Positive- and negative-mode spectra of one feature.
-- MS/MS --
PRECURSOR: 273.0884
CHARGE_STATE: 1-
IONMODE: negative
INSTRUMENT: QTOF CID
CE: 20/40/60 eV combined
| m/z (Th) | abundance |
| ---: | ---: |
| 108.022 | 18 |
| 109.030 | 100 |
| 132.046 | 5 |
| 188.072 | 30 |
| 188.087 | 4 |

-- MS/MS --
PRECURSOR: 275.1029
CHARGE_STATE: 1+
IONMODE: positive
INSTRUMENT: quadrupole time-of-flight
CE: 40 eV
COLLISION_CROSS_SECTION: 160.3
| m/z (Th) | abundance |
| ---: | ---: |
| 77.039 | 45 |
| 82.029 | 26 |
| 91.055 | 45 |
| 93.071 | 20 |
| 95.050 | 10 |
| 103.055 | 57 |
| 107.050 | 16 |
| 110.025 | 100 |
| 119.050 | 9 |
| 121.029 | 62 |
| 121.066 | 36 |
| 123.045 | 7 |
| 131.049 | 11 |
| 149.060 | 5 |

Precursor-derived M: 274.0957 from 273.0884 as [M-H]-, 274.0956 from 275.1029 as [M+H]+.
Q: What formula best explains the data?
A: C14H14N2O4
Q: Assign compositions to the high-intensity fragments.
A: from the [M+H]+ precursor, 121.029 C7H5O2+; 110.025 C5H4NO2+; 103.055 C8H7+; 91.055 C7H7+; 77.039 C6H5+
Q: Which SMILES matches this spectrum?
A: Cc1cc(C(=O)NCC2COc3ccccc3O2)on1
